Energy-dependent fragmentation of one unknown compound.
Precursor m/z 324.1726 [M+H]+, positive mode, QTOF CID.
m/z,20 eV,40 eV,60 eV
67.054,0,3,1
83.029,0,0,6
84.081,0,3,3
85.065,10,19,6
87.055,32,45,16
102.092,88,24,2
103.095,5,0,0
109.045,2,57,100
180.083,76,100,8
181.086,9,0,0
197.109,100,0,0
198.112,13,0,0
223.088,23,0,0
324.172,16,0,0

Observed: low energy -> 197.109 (C10H14FN2O+) base peak; high energy -> 109.045 (C7H6F+) base peak.
Assigned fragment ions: 223.088 C11H12FN2O2+, 197.109 C10H14FN2O+, 180.083 C10H11FNO+, 109.045 C7H6F+, 102.092 C5H12NO+, 87.055 C3H7N2O+, 85.065 C5H9O+. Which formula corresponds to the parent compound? C16H22FN3O3. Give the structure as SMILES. O=C(Cc1ccc(F)cc1)NCCNC(=O)NCC1CCCO1.
